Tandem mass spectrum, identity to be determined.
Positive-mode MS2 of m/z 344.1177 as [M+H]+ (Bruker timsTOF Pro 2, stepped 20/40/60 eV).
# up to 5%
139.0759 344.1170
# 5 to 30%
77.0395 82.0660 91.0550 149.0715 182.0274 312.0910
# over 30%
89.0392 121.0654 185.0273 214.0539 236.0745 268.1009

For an [M+H]+ ion, the uncharged species has mass 344.1177 - 1.0073 = 343.1104 Da.
Of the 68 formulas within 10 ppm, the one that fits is C15H21NO6S (+4.3 ppm, RDBE 6).
Fragment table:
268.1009 C13H18NO3S+, loss of C2H4O3
236.0745 C12H14NO2S+, loss of C3H8O4
214.0539 C9H12NO3S+, loss of C6H10O3
121.0654 C8H9O+, loss of C7H13NO5S
89.0392 C7H5+, loss of C8H17NO6S
Substructures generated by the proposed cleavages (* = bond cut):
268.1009 *C1CCN(S(=O)(=O)c2cccc(COC)c2)CC1
236.0745 *Cc1cccc(S(=O)(=O)N2CCC(*)CC2)c1
121.0654 *c1cccc(COC)c1
89.0392 *Cc1cccc(*)c1
Spectrum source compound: COCc1cccc(S(=O)(=O)N2CCC(OCC(=O)O)CC2)c1, C15H21NO6S.
